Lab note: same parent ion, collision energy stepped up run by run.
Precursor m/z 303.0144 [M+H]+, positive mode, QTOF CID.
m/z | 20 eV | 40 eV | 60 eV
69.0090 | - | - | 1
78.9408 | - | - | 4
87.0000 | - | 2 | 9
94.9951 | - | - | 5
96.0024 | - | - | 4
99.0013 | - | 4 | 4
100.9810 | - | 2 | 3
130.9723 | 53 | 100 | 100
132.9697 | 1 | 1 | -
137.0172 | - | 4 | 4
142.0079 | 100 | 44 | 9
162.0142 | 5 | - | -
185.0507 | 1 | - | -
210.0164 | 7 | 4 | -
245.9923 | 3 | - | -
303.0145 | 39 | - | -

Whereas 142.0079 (C4H4N3OS+) is the most intense fragment under gentle conditions, 130.9723 (C5H4ClS+) prevails under harsh ones.
Top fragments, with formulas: 142.0079 C4H4N3OS+; 130.9723 C5H4ClS+. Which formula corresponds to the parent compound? C10H11ClN4OS2. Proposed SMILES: Cc1nnc(NC(=O)N(C)Cc2ccc(Cl)s2)s1. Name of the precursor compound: 3-[(5-chlorothiophen-2-yl)methyl]-3-methyl-1-(5-methyl-1,3,4-thiadiazol-2-yl)urea.
